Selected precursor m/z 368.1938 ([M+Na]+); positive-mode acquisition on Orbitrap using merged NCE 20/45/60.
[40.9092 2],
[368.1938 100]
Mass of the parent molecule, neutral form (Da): 345.2052. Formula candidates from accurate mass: C9H25F2N9O3 (-0.8 ppm), C19H27N3O3 (-1.9 ppm), C11H29ClFN7O2 (-2.8 ppm); 14 CHNOPSFCl formulas within 5 ppm. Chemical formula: C19H27N3O3.
